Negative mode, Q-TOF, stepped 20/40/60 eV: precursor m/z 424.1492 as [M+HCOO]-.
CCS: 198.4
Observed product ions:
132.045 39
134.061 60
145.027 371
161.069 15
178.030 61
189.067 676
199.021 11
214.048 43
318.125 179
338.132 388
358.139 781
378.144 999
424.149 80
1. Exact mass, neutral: 379.1508
2. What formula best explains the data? C19H20F3N3O2
3. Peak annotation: 378.144 C19H19F3N3O2-; 189.067 C10H9N2O2-; 145.027 C7H4F3-
4. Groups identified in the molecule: amide; urea; benzene ring; trifluoromethyl
5. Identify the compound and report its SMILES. CNC(=O)c1ccc(CNC(=O)NC(C)c2ccc(C(F)(F)F)cc2)cc1
